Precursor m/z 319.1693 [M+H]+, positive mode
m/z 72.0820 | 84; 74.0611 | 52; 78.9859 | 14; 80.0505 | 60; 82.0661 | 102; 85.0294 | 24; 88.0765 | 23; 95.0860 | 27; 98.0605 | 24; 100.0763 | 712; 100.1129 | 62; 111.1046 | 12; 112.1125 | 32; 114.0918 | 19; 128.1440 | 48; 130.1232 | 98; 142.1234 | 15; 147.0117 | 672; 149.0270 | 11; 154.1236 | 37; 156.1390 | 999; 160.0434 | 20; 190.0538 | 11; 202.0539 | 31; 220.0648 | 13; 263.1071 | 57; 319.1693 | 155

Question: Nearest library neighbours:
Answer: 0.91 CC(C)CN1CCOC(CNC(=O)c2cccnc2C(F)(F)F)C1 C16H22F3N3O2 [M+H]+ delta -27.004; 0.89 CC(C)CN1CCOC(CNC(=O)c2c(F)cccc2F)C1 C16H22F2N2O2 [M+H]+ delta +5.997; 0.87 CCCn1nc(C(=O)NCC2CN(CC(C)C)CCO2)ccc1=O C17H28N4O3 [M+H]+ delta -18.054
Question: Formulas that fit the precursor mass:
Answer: C14H26N2O4S (+2.2 ppm), C11H24F2N2O6 (+5.6 ppm), C10H19F5N6 (+9.1 ppm); 33 CHNOPSFCl formulas within 10 ppm
Question: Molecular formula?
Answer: C14H26N2O4S
Question: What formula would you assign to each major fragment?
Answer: 156.1390 C9H18NO+; 147.0117 C5H7O3S+; 130.1232 C7H16NO+; 100.0763 C5H10NO+; 82.0661 C5H8N+
Question: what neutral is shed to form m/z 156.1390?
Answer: C5H9NO3S
Question: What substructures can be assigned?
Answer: amide; sulfone; tertiary amine; morpholine
Question: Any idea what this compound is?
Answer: 1-methanesulfonyl-N-{[4-(2-methylpropyl)morpholin-2-yl]methyl}cyclopropane-1-carboxamide
Question: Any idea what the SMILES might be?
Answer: CC(C)CN1CCOC(CNC(=O)C2(S(C)(=O)=O)CC2)C1
Question: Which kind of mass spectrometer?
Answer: Bruker timsTOF Pro 2
Question: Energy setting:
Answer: 40 eV
Question: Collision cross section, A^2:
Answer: 172.9
